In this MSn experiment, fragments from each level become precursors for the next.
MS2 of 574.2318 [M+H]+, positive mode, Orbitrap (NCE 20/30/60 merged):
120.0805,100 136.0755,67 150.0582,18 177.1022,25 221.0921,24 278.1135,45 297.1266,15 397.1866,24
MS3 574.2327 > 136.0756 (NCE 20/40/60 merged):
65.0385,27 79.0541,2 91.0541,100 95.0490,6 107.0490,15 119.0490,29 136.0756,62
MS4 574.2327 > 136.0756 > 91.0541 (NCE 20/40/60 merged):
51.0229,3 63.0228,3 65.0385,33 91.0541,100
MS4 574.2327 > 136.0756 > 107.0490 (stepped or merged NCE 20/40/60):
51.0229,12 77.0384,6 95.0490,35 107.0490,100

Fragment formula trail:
C27H36N5O7S+ -(C19H26N4O6S)-> C8H10NO+ -(CH3NO)-> C7H7+
C27H36N5O7S+ -(C19H26N4O6S)-> C8H10NO+ -(CH3N)-> C7H7O+
Question: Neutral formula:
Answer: C27H35N5O7S
Question: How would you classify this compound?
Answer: Carboxylic acids and derivatives / Amino acids, peptides, and analogues
Question: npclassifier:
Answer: Amino acids and Peptides > Small peptides
Question: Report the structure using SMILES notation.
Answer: CSCCC(NC(=O)C(Cc1ccccc1)NC(=O)CNC(=O)CNC(=O)C(N)Cc1ccc(O)cc1)C(=O)O
Question: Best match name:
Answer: MET-enkephalin
Question: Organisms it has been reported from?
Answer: Mytilus edulis
